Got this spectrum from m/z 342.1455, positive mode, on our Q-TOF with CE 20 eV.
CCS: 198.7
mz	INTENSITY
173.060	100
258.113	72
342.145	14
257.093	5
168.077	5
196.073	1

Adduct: [M+H]+
Neutral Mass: 341.1376
Formula: C18H19N3O4
Precursor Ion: C18H20N3O4+
Fragments: 258.113 C15H16NO3+; 173.060 C11H9O2+; 168.077 C7H10N3O2+
Smiles: Cc1nnc(C2COCCN2C(=O)c2cc3cc(C)c(C)cc3o2)o1
